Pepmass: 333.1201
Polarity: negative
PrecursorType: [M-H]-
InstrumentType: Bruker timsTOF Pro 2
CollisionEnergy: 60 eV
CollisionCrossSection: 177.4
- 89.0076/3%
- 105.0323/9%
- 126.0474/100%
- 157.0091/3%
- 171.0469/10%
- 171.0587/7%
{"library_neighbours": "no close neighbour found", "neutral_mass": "334.1275", "formula": "C13H20F2N4O2S", "fragments": "171.0587 C7H11N2OS-; 171.0469 C8H11O2S-; 126.0474 C5H5FN3-", "groups": "urea; thioether; pyrazole", "smiles": "Cn1cc(NC(=O)NCCOC2CCSCC2)c(C(F)F)n1"}
